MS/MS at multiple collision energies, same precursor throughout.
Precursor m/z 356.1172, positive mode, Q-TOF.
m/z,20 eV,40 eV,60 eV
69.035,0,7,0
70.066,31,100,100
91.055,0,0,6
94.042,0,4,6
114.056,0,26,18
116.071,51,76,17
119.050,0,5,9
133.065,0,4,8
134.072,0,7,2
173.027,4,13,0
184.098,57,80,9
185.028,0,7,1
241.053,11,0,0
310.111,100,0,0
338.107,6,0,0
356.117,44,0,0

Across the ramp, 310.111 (C15H20NO4S+) is the base peak at the low end and 70.066 (C4H8N+) at the high end.
{"adduct": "[M+H]+", "fragments": "310.111 C15H20NO4S+; 241.053 C11H13O4S+; 184.098 C9H14NO3+; 173.027 C7H9O3S+; 116.071 C5H10NO2+; 114.056 C5H8NO2+; 70.066 C4H8N+", "formula": "C16H21NO6S", "smiles": "O=C(O)C1CCCN1C(=O)CCCOc1ccc(S(C)(=O)=O)cc1", "name": "1-[4-(4-methanesulfonylphenoxy)butanoyl]pyrrolidine-2-carboxylic acid"}
